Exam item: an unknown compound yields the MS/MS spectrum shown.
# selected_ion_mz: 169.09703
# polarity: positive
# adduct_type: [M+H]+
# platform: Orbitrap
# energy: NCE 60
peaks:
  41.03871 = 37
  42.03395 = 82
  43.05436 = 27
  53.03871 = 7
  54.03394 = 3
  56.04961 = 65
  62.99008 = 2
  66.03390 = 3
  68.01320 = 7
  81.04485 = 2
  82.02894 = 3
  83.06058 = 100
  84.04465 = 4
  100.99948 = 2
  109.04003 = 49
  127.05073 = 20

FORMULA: C8H12N2O2
SMILES: CC(C)n1ncc(C(=O)O)c1C
